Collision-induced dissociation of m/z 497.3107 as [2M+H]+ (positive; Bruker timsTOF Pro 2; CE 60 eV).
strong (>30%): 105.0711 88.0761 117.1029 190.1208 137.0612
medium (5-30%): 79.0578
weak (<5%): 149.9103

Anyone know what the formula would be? C14H20N2O2
Calc. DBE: 6
Give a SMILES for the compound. Cc1cccc(CC(=O)N2CCOC(CN)C2)c1
